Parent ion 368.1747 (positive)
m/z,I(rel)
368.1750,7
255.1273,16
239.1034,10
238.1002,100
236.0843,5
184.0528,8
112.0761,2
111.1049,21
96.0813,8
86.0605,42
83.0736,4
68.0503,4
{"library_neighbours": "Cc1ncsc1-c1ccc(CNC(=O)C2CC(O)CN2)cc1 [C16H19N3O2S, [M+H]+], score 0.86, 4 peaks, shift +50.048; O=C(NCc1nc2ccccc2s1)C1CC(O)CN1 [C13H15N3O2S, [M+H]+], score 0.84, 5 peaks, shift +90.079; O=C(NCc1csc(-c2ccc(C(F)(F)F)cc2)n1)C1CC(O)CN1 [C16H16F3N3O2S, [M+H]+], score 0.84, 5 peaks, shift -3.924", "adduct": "[M+H]+", "neutral_mass": "367.1663", "candidate_formulas": "C18H26ClN3O3 (+3.1 ppm), C22H26NO2P (-7.3 ppm), C12H25N5O8 (-7.9 ppm); 59 CHNOPSFCl formulas within 10 ppm", "formula": "C18H26ClN3O3", "rdbe": "7", "groups": "amide; alcohol; secondary amine; tertiary amine; benzene ring; piperidine; pyrrolidine", "smiles": "O=C(NC1CCN(CCOc2ccc(Cl)cc2)CC1)C1CC(O)CN1", "instrument": "Bruker timsTOF Pro 2", "collision_energy": "40 eV", "ccs": "184.8"}
